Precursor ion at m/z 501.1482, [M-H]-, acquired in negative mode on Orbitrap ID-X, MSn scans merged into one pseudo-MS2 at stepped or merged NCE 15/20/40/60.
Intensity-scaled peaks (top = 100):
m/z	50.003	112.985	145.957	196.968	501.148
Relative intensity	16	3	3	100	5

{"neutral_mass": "502.1538", "candidate_formulas": "C21H36Cl2O7S (-0.8 ppm), C22H37Cl2FO3S2 (+1.9 ppm), C25H28Cl2N4O3 (+3.2 ppm); 235 CHNOPSFCl formulas within 5 ppm", "formula": "C25H28Cl2N4O3", "fragments": "196.968 C8H3Cl2N2-; 145.957 C5H2Cl2N-; 50.003 C3N-", "smiles": "CCCC(NC(=O)C(C#N)=Cc1nc(Cl)ccc1Cl)c1ccc(OCCN2CCOCC2)cc1"}
